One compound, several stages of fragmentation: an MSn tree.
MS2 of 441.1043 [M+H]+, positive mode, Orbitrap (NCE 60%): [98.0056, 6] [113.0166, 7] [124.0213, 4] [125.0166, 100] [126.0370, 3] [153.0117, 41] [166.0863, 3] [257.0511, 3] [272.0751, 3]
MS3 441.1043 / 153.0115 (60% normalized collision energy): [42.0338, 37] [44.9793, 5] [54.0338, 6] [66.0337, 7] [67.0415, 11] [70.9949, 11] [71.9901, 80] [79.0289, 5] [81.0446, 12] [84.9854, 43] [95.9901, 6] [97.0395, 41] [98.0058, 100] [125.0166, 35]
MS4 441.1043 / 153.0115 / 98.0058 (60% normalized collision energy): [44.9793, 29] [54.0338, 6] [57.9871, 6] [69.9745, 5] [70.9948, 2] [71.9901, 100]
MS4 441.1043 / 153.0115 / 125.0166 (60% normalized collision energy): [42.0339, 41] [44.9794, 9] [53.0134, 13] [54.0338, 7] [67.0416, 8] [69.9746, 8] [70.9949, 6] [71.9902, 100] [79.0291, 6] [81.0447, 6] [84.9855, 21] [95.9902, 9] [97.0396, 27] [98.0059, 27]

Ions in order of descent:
C21H21N4O3S2+, minus C15H16N2O2S gives C6H5N2OS+, minus C2HNO gives C4H4NS+
C21H21N4O3S2+, minus C15H16N2O2S gives C6H5N2OS+, minus CO gives C5H5N2S+
{"formula": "C21H20N4O3S2", "smiles": "COc1cccc(C2CC(c3cccs3)=NN2C(=O)CSc2ncccn2)c1OC"}
